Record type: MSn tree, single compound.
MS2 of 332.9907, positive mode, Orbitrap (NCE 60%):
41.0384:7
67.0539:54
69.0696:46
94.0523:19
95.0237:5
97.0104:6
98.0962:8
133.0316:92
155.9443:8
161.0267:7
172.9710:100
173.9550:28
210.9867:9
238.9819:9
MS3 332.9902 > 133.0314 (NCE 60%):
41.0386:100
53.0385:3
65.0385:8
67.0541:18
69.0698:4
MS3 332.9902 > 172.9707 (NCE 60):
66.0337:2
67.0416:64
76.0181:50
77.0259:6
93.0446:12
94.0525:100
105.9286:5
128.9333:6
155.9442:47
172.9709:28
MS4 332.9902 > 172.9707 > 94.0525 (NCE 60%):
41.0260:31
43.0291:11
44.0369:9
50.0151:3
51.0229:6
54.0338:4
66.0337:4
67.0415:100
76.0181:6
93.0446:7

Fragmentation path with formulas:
C11H14BrN2O3S+ -(C6H5BrN2O)-> C5H9O2S+
C11H14BrN2O3S+ -(C6H8O3S)-> C5H6BrN2+ -(Br)-> C5H6N2+
Selected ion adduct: [M+H]+
Suggest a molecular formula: C11H13BrN2O3S
Top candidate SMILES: O=C(CC1CCS(=O)(=O)C1)Nc1ccc(Br)cn1
